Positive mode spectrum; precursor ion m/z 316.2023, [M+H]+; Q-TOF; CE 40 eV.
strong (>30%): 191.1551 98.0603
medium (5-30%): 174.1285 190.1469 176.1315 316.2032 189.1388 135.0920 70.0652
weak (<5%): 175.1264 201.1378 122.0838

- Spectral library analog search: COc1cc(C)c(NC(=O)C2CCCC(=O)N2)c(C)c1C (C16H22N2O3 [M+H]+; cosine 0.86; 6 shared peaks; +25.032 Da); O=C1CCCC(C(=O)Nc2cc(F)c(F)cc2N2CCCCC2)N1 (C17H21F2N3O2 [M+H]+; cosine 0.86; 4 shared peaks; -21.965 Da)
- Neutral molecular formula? C18H25N3O2
- Structure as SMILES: Cc1ccc(N2CCCCC2)cc1NC(=O)C1CCCC(=O)N1
